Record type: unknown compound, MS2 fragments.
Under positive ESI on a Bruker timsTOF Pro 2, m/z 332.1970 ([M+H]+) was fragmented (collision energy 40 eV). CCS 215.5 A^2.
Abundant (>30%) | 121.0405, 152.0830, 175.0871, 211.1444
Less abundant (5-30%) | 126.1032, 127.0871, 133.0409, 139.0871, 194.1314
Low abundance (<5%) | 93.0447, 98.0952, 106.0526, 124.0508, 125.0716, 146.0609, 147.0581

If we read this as [M+H]+, the neutral should be 332.1970 - 1.0073 = 331.1897 Da.
Entry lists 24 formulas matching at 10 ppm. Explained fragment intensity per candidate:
C18H25N3O3 +0.4 ppm, 98%
C11H25N9OS -1.7 ppm, 72%
C12H26N7O2P +3.5 ppm, 95%
C11H22FN9O2 +5.1 ppm, 72%
C14H21N9O +8.5 ppm, 98%
Fragment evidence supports C18H25N3O3 and C14H21N9O equally; accepted formula C18H25N3O3 at +0.4 ppm with RDBE 8.
Main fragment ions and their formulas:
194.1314 C10H16N3O+, loss of C8H10O2
175.0871 C10H11N2O+, loss of C8H15NO2
152.0830 C7H10N3O+, loss of C11H16O2
147.0581 C8H7N2O+, loss of C10H19NO2
146.0609 C9H8NO+, loss of C9H18N2O2
133.0409 C7H5N2O+, loss of C11H21NO2
121.0405 C6H5N2O+, loss of C12H21NO2
98.0952 C6H12N+, loss of C12H14N2O3
93.0447 C5H5N2+, loss of C13H21NO3
Conclusion: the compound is O=C(NC1CC(O)C12CCOCC2)c1ccc(NCC2CC2)nc1, formula C18H25N3O3.
